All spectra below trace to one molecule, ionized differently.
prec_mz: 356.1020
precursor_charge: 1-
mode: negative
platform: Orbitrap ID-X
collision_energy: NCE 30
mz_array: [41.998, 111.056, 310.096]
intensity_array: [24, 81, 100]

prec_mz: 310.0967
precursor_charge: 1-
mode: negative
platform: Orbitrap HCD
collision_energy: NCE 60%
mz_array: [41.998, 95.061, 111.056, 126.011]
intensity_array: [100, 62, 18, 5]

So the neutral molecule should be 311.1038 from 356.1020 as [M+HCOO]-; 311.1040 from 310.0967 as [M-H]-.
1. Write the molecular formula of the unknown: C14H18ClN3O3
2. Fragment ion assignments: from the [M+HCOO]- precursor, 310.096 C14H17ClN3O3-, 111.056 C5H7N2O-, 41.998 CNO-
3. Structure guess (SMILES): CCOC(=O)N1CCN(C(=O)Nc2cccc(Cl)c2)CC1
